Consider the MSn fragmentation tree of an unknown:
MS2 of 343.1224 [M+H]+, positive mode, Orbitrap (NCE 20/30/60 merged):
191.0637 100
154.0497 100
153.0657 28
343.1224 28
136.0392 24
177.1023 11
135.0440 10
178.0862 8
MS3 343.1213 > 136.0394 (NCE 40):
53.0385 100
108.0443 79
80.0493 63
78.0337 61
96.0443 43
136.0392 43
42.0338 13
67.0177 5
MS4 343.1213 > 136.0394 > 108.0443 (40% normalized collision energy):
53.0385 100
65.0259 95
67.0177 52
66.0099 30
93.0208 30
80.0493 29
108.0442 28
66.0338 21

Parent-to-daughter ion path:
C17H19N4O2S+ -(C10H13N3S)-> C7H6NO2+ -(CO)-> C6H6NO+
Which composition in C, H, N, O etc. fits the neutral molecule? C17H18N4O2S. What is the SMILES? Cn1cc(-c2ccc(CCNC(=O)c3cccn(C)c3=O)s2)cn1.
